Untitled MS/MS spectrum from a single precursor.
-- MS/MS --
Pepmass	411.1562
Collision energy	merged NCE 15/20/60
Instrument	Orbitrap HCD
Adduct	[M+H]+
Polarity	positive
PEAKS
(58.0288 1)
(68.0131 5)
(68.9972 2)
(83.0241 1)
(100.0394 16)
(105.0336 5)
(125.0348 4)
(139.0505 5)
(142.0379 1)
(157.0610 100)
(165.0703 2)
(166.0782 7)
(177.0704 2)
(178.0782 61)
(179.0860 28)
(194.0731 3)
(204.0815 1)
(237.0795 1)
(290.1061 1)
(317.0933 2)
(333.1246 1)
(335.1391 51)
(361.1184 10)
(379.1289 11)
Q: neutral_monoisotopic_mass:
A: 410.1478
Q: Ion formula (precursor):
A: C22H23N2O6+
Q: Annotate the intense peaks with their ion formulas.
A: 379.1289 C21H19N2O5+, 335.1391 C20H19N2O3+, 179.0860 C14H11+, 178.0782 C14H10+, 157.0610 C6H9N2O3+
Q: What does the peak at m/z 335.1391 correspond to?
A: C20H19N2O3+
Q: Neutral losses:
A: CH4O (methanol) to 379.1289
Q: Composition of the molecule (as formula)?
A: C22H22N2O6
Q: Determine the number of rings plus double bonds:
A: 13
Q: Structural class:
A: Diphenylmethanes
Q: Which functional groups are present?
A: carboxylic acid; methoxy; benzene ring; pyrimidine
Q: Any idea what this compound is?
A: Darusentan
Q: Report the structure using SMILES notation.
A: c1(OC(C(=O)O)C(OC)(c2ccccc2)c2ccccc2)nc(OC)cc(OC)n1
